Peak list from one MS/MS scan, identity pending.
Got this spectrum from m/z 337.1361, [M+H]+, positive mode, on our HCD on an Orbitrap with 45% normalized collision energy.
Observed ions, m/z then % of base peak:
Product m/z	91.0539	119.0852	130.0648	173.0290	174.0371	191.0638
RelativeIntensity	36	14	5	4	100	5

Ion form [M+H]+; neutral M computed as 337.1361 - 1.0073 = 336.1288.
formula_candidates=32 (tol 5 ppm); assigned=C20H20N2OS; error=-2.4 ppm; rdbe=12
Subformula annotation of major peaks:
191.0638 C10H11N2S+, loss of C10H10O
174.0371 C10H8NS+, loss of C10H13NO
173.0290 C10H7NS+, loss of C10H14NO
130.0648 C9H8N+, loss of C11H13NOS
119.0852 C9H11+, loss of C11H10N2OS
91.0539 C7H7+, loss of C13H14N2OS; benzyl/tropylium
Here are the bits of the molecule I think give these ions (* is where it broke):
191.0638 *NCc1cccnc1-c1ccsc1
174.0371 *Cc1cccnc1-c1ccsc1
173.0290 *Cc1cccnc1-c1ccsc1
119.0852 *C(CC)c1ccccc1
The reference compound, CCC(C(=O)NCc1cccnc1-c1ccsc1)c1ccccc1, has the formula C20H20N2OS.
